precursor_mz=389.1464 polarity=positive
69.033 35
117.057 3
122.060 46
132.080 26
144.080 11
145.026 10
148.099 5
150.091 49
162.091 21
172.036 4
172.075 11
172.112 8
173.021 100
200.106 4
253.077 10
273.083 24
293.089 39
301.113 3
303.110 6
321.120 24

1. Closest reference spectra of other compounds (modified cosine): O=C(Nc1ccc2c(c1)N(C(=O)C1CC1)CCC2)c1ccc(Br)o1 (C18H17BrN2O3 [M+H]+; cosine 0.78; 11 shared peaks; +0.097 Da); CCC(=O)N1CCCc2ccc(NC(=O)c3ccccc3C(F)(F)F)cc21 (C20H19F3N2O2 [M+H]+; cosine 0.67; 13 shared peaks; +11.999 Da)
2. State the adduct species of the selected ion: [M+H]+
3. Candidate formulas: C21H19F3N2O2 (-1.9 ppm), C14H25FO11 (+2.7 ppm), C14H24F4N4S2 (+3.3 ppm); 64 CHNOPSFCl formulas within 5 ppm
4. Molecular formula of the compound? C21H19F3N2O2
5. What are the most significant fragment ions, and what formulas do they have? 293.089 C15H12F3N2O+, 173.021 C8H4F3O+, 122.060 C7H8NO+
6. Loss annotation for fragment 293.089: C6H8O
7. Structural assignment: O=C(Nc1ccc2c(c1)N(C(=O)C1CC1)CCC2)c1ccc(C(F)(F)F)cc1
8. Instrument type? Orbitrap ID-X
9. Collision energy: 60% (normalized)
